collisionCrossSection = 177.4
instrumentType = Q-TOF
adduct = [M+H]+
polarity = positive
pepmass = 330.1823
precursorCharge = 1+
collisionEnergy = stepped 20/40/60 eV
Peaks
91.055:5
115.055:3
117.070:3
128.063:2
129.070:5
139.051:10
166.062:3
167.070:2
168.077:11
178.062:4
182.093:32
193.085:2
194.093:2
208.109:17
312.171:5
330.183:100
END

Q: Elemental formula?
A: C18H23N3O3
Q: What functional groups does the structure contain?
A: alcohol; methoxy; benzene ring; piperidine; pyrimidine
Q: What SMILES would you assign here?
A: COc1cc(OC)nc(N2CCC(c3ccccc3)C(CO)C2)n1
